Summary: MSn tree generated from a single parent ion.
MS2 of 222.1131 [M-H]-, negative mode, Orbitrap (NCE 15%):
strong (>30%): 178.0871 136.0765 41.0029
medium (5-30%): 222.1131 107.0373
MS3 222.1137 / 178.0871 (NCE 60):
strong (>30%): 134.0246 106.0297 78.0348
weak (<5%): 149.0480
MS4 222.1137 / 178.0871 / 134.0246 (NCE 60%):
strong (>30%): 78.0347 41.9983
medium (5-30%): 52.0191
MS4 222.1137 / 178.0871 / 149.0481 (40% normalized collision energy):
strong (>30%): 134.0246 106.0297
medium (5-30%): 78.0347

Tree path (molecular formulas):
C12H16NO3-, minus C2H4O gives C10H12NO2-, minus C3H8 gives C7H4NO2-
C12H16NO3-, minus C2H4O gives C10H12NO2-, minus C2H5 gives C8H7NO2-
Proposed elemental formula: C12H17NO3. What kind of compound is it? Benzene and substituted derivatives / Anilides. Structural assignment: CCOc1ccc(NC(=O)CC(C)O)cc1. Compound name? Bucetin.
